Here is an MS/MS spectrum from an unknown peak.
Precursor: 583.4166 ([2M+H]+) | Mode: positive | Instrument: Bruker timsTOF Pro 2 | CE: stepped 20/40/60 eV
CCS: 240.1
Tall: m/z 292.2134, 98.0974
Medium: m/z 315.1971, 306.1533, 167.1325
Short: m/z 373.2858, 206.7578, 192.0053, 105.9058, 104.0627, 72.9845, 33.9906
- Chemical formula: C15H25N5O
- Please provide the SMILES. NC1(C(=O)N2CCCC(Cn3cncn3)C2)CCCCC1
